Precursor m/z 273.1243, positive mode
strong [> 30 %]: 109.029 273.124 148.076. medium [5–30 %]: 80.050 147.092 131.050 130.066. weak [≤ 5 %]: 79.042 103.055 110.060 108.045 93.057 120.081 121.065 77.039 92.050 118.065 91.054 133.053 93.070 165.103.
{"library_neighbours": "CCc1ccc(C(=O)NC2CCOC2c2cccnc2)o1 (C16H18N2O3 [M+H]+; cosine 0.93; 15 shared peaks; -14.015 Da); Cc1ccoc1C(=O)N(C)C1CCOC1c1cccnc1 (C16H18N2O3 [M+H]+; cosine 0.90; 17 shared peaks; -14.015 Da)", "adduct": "[M+H]+", "neutral_mass": "272.1161", "formula": "C15H16N2O3", "precursor_ion": "C15H17N2O3+", "rdbe": "9", "groups": "amide; pyridine; furan", "smiles": "Cc1occc1C(=O)NC1CCOC1c1cccnc1", "instrument": "Bruker timsTOF Pro 2", "collision_energy": "stepped 20/40/60 eV", "ccs": "165.9"}
